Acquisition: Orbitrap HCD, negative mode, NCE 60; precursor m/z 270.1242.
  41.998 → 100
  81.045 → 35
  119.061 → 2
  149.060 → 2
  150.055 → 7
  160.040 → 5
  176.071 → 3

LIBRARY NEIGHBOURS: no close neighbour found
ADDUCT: [M-H]-
CANDIDATE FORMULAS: C12H21ClF3N (+0.1 ppm), C7H21N5O4S (+0.2 ppm), C15H17N3O2 (-2.2 ppm), C10H17F4N3O (+2.6 ppm), C8H17N9S (-4.7 ppm); 8 CHNOPSFCl formulas within 5 ppm
FORMULA: C15H17N3O2
PRECURSOR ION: C15H16N3O2-
FRAGMENTS: 160.040 C9H6NO2-, 150.055 C8H8NO2-, 81.045 C4H5N2-, 41.998 CNO-
SMILES: COc1cccc(C(=O)NC2CCc3nc[nH]c3C2)c1
